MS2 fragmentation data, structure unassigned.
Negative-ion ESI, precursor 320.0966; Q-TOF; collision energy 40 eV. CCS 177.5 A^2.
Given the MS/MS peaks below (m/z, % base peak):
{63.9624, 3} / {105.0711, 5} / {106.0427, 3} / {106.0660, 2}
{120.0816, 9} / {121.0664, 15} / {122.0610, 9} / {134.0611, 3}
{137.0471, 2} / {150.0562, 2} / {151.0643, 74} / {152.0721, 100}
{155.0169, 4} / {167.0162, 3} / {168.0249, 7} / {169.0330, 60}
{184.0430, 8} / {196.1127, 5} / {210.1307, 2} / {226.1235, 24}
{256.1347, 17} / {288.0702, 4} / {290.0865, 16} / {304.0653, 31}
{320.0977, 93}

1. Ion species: [M-H]-
2. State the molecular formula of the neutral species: C16H19NO4S
3. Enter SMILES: S(=O)(=O)(Nc1cc(CO)cc(CO)c1)c1cccc(CC)c1
